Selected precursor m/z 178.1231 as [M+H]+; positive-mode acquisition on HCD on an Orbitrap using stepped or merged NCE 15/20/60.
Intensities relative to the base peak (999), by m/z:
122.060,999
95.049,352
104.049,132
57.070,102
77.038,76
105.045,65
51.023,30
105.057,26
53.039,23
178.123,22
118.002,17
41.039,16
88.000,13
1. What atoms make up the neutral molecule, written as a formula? C11H15NO
2. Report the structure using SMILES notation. CC(C)(C)[N+]([O-])=Cc1ccccc1
3. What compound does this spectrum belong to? n-tert-butyl-alpha-phenylnitrone
